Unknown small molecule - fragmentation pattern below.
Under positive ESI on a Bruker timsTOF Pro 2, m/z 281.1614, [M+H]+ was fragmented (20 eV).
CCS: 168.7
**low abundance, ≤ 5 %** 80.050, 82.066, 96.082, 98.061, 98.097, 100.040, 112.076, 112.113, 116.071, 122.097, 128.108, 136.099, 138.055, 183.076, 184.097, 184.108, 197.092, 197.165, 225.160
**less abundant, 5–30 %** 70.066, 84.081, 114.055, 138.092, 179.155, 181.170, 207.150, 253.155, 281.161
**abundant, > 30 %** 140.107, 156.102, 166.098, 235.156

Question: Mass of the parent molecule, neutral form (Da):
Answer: 280.1535
Question: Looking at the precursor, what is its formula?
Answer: C13H21N4O3+
Question: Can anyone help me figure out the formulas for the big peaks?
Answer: 235.156 C12H19N4O+, 166.098 C8H12N3O+, 114.055 C5H8NO2+, 84.081 C5H10N+, 70.066 C4H8N+
Question: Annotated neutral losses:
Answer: CH2O2 (formic acid (or H2O + CO)) to 235.156
Question: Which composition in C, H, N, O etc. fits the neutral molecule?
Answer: C13H20N4O3
Question: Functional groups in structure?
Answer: carboxylic acid, amide, pyrrolidine
Question: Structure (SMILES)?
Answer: CC(C)CCn1cc(C(=O)N2CCCC2C(=O)O)nn1
